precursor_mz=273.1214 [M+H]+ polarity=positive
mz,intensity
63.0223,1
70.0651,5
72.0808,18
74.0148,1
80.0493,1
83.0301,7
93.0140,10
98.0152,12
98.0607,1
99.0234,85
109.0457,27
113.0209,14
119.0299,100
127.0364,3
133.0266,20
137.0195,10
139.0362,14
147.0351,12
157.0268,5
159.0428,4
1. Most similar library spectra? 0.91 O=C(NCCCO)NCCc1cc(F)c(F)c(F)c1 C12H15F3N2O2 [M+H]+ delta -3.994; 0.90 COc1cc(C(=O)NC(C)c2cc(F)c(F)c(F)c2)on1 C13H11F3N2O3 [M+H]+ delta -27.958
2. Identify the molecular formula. C13H15F3N2O
3. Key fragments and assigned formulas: 157.0268 C8H4F3+, 137.0195 C8H3F2+, 133.0266 C6H4F3+, 93.0140 C6H2F+, 72.0808 C4H10N+
4. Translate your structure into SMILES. C=CCN(C)C(=O)NCCc1cc(F)c(F)c(F)c1
5. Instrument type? Bruker timsTOF Pro 2
6. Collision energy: 60 eV
7. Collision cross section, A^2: 155.4
